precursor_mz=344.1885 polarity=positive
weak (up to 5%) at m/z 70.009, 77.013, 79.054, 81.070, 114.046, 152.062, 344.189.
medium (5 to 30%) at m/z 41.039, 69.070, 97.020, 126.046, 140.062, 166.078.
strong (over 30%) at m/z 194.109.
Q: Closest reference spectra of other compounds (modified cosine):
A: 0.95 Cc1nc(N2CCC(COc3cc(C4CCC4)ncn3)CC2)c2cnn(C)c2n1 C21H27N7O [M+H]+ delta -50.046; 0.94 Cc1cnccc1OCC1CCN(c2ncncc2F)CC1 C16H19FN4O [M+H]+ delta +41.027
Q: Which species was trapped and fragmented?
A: [M+H]+
Q: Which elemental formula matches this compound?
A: C18H22FN5O
Q: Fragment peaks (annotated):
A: 194.109 C10H13FN3+, 166.078 C8H9FN3+, 140.062 C6H7FN3+, 126.046 C5H5FN3+, 97.020 C4H2FN2+, 81.070 C6H9+, 69.070 C5H9+, 41.039 C3H5+
Q: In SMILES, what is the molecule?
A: Fc1cncnc1N1CCC(COc2cc(C3CCC3)ncn2)CC1
Q: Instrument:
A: Orbitrap ID-X, MSn scans merged into one pseudo-MS2
Q: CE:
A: NCE 15/20/40/60 merged
